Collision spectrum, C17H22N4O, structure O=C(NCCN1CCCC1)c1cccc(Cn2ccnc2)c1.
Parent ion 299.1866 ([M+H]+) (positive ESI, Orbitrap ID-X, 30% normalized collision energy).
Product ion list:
strong (>30%): 228.113 160.076
medium (5-30%): 299.187 162.091 98.096 84.081
weak (<5%): 72.081
